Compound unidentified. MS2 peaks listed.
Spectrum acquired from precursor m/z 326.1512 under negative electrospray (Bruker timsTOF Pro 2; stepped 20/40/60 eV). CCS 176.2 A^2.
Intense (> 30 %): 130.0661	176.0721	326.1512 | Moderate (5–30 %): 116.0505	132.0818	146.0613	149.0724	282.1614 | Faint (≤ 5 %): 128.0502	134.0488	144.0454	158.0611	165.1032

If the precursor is [M-H]-, then M = 326.1512 + 1.0073 = 327.1585 Da.
Note: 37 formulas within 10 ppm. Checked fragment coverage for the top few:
C18H21N3O3 +0.6 ppm, 99%
C15H22FN3O4 -2.9 ppm, 93%
C13H22ClN7O +3.2 ppm, 93%
C12H22N7O2P +3.7 ppm, 93%
Top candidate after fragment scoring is C18H21N3O3 at +0.6 ppm with RDBE 10.
My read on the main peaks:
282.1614 C17H20N3O-, loss of carbon dioxide (CO2)
176.0721 C10H10NO2-, loss of C8H10N2O
149.0724 C8H9N2O-, loss of C10H11NO2
146.0613 C9H8NO-, loss of C9H12N2O2
132.0818 C9H10N-, loss of C9H10N2O3
130.0661 C9H8N-, loss of C9H12N2O3
116.0505 C8H6N-, loss of C10H14N2O3
The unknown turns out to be 2-{1-[2-(1,3,5-trimethyl-1H-pyrazol-4-yl)acetyl]-2,3-dihydro-1H-indol-3-yl}acetic acid; its formula is C18H21N3O3 and its SMILES is Cc1nn(C)c(C)c1CC(=O)N1CC(CC(=O)O)c2ccccc21.
